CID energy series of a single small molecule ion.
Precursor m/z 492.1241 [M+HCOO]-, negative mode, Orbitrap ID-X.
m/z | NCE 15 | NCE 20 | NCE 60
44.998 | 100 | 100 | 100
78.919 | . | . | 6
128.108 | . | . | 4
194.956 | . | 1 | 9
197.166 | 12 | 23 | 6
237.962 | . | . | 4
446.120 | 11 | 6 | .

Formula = C20H26BrN5O2
Smiles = CCCC(C)NC(=O)C1CCCN(C(=O)c2ccc(Br)cc2-n2cncn2)C1
